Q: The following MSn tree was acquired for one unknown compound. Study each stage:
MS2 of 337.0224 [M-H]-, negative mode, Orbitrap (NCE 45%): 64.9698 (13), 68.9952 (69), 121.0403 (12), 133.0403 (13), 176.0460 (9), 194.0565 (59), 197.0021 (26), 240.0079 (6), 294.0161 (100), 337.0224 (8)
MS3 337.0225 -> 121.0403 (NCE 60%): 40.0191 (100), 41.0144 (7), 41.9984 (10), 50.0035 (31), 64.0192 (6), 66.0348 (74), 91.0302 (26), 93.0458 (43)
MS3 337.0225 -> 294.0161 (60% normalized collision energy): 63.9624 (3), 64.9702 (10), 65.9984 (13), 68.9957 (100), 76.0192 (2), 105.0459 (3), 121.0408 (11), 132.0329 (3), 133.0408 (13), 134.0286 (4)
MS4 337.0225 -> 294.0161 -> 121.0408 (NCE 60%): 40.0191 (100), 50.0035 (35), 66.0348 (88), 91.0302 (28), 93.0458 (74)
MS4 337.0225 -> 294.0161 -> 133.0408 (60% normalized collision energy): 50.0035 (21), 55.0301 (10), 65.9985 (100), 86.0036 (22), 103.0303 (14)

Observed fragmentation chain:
C10H8F3N4O4S- -(CHNO)-> C9H7F3N3O3S-
{"formula": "C10H9F3N4O4S", "smiles": "N(CC(F)(F)F)S(=O)(=O)c1cnc2c(c1)c(=O)[nH]c(=O)n2C"}
